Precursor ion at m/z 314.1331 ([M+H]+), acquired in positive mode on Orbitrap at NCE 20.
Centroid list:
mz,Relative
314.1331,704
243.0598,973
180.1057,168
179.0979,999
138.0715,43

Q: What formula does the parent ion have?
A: C14H21FN3O2S+
Q: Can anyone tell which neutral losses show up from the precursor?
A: C4H9N (pyrrolidine) to 243.0598
Q: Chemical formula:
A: C14H20FN3O2S
Q: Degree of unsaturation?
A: 6
Q: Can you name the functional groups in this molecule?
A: aniline nitrogen, sulfonamide, benzene ring, piperazine, pyrrolidine, aryl fluoride
Q: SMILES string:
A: O=S(=O)(N1CCCC1)N1CCN(c2ccccc2F)CC1
